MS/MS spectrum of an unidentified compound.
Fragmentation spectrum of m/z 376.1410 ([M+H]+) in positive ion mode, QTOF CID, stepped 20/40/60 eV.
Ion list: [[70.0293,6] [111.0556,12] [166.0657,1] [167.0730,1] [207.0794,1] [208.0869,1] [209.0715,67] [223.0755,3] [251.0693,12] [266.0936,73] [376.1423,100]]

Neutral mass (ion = [M+H]+): 376.1410 - 1.0073 = 375.1337 Da.
We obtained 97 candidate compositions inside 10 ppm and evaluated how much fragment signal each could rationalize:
C17H18FN5O4 -1.5 ppm, 100%
C20H17N5O3 +1.6 ppm, 100%
C18H22N3O4P -2.9 ppm, 100%
C15H18ClN9O +3.8 ppm, 100%
Rather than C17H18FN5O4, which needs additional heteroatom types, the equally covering C20H17N5O3 is selected (+1.6 ppm, RDBE 15).
How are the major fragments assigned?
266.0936 C15H12N3O2+, loss of C5H6N2O
209.0715 C13H9N2O+, loss of C7H9N3O2
111.0556 C5H7N2O+, loss of C15H11N3O2
Structural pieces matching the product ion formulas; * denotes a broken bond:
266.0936 *C(=O)Nc1nc2ccccc2n1-c1ccccc1OC
209.0715 *Oc1ccccc1-n1c(*)nc2ccccc21
111.0556 *c1cc(OC)ncn1
Annotation: COc1cc(C(=O)Nc2nc3ccccc3n2-c2ccccc2OC)ncn1, C20H17N5O3
